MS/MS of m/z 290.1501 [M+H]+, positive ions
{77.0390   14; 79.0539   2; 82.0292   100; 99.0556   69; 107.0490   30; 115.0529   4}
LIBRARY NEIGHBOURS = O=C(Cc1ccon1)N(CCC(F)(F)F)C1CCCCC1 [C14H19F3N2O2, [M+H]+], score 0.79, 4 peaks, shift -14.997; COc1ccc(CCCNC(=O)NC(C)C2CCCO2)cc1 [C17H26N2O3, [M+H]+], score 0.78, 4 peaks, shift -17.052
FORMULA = C15H19N3O3
FRAGMENTS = 107.0490 C7H7O+; 99.0556 C4H7N2O+; 82.0292 C4H4NO+
DIAGNOSTIC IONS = 107.0490 = hydroxybenzyl; 77.0390 = phenyl
SMILES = Cc1cc(NC(=O)NC(C)CCc2ccc(O)cc2)on1
INSTRUMENT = Bruker timsTOF Pro 2
COLLISION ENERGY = 60 eV
CCS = 165.3
